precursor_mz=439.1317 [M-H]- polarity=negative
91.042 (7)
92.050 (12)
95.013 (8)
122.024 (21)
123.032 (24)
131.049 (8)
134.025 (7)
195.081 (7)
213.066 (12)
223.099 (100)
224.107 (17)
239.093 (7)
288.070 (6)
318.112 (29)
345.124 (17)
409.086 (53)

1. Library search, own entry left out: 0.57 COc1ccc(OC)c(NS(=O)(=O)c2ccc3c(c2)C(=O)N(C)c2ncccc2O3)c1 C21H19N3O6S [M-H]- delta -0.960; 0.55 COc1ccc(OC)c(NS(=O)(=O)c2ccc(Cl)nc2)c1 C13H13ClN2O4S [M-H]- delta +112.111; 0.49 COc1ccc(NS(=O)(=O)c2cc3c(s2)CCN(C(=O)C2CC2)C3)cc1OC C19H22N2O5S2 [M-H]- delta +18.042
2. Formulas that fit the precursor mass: C24H25FN2OS2 (-0.6 ppm), C12H25F4N6O3PS (+1.6 ppm), C15H28N4O7S2 (-2.2 ppm), C23H24N2O5S (-3.7 ppm), C14H27ClF2N2O9 (+3.8 ppm); 137 CHNOPSFCl formulas within 5 ppm
3. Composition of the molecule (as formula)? C23H24N2O5S
4. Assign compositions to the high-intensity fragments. 409.086 C21H17N2O5S-, 224.107 C15H14NO-, 92.050 C6H6N-
5. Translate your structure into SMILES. c1(OC)ccc(OC)cc1NS(=O)(=O)c1ccc(NC(=O)CCc2ccccc2)cc1
6. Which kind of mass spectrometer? Orbitrap ID-X
7. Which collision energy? NCE 60
